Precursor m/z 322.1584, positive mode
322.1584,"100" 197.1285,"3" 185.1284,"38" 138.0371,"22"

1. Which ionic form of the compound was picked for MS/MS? [M+H]+
2. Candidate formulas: C16H23N3O2S (+0.1 ppm), C10H22F3N3O5 (-0.1 ppm), C14H25FNO4P (+1.9 ppm), C13H24FN3O3S (-3.5 ppm), C11H18F3N7O (-4.3 ppm); 15 CHNOPSFCl formulas within 5 ppm
3. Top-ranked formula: C16H23N3O2S
4. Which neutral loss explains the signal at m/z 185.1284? C7H7NS
5. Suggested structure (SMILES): O=C(C1CN(Cc2nc3c(s2)CCC3)CCO1)N1CCCC1
6. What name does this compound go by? 4-({4H,5H,6H-cyclopenta[d][1,3]thiazol-2-yl}methyl)-2-(pyrrolidine-1-carbonyl)morpholine
7. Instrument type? Orbitrap ID-X
8. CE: NCE 20%
